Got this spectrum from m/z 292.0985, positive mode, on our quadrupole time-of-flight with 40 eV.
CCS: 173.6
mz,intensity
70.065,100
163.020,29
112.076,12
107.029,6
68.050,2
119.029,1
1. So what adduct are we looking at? [M+H]+
2. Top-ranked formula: C15H14FNO4
3. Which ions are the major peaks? 163.020 C9H4FO2+; 112.076 C6H10NO+; 107.029 C7H4F+; 70.065 C4H8N+
4. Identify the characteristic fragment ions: 70.065 = pyrrolinium (proline/pyrrolidine immonium)
5. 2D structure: CC(=O)N1CCC(OC(=O)c2cc3cc(F)ccc3o2)C1
